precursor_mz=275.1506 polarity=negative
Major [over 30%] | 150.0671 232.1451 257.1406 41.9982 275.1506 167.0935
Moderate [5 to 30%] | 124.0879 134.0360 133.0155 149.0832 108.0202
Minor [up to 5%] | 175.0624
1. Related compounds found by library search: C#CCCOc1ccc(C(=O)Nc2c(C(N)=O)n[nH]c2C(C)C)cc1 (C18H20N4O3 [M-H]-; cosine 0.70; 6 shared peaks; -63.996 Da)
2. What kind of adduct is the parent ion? [M-H]-
3. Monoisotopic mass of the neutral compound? 276.1586
4. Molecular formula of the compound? C14H20N4O2
5. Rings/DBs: 7
6. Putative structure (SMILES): CC#CCCCC(=O)Nc1c(C(N)=O)n[nH]c1C(C)C
7. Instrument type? Orbitrap ID-X, MSn scans merged into one pseudo-MS2
8. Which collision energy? stepped or merged NCE 20/30/40/60
